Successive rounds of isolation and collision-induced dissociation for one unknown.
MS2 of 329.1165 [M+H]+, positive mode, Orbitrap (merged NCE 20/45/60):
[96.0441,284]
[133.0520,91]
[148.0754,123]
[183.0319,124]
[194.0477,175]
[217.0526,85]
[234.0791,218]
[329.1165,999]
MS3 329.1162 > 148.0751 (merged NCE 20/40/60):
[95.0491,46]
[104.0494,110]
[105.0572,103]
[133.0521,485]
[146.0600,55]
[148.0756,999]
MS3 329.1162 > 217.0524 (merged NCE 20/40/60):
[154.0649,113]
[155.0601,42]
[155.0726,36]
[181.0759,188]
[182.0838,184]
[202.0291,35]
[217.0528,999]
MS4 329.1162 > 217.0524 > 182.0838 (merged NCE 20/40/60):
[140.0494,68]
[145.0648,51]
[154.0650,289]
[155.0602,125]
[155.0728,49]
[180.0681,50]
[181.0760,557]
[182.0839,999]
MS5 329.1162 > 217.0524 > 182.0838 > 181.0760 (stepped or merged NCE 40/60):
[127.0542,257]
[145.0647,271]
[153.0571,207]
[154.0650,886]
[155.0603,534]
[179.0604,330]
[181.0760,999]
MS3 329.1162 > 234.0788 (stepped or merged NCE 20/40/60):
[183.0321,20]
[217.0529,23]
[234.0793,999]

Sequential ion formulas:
C17H18ClN4O+ -(C8H8ClN3)-> C9H10NO+
C17H18ClN4O+ -(C5H8N2O)-> C12H10ClN2+ -(Cl)-> C12H10N2+ -(H)-> C12H9N2+
C17H18ClN4O+ -(C5H5NO)-> C12H13ClN3+
1. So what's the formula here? C17H17ClN4O
2. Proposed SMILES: Cc1nc(N2CC(COc3cccnc3)C2)c(C#N)c(C)c1Cl
